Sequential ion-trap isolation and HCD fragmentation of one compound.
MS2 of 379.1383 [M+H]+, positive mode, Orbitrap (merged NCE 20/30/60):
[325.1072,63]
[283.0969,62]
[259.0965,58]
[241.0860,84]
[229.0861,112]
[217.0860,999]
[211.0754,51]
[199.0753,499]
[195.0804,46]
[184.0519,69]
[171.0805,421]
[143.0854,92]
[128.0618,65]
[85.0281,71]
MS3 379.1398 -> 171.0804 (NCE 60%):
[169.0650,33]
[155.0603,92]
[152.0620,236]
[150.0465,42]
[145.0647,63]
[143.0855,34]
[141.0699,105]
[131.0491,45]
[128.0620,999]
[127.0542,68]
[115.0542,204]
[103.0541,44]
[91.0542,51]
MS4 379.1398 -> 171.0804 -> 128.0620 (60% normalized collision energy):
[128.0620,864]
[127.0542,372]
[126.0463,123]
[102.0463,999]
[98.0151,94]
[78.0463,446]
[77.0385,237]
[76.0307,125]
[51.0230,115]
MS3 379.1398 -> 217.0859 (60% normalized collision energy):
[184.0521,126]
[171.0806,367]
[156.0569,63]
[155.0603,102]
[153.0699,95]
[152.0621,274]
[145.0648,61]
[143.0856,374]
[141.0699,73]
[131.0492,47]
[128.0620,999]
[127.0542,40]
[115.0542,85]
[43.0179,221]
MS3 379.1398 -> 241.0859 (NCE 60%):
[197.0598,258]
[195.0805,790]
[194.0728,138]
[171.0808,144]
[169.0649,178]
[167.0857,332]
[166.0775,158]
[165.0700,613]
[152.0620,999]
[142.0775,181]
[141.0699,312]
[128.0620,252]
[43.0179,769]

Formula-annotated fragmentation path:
C19H23O8+ -(C7H12O7)-> C12H11O+ -(C2H3O)-> C10H8+
C19H23O8+ -(C6H10O5)-> C13H13O3+
C19H23O8+ -(C4H10O5)-> C15H13O3+
Question: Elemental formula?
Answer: C19H22O8
Question: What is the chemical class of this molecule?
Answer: Organic oxygen compounds > Organooxygen compounds > Carbohydrates and carbohydrate conjugates
Question: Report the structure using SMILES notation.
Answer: CC(=O)c1c(C)cc2cccc(O)c2c1OC1OC(CO)C(O)C(O)C1O
